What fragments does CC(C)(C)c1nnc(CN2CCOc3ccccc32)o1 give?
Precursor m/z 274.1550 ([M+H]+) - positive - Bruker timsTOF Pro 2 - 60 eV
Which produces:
77.040;21 / 91.055;7 / 92.051;10 / 93.034;33 / 103.055;8 / 120.045;100 / 133.053;10 / 148.076;74
CCS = 232.0
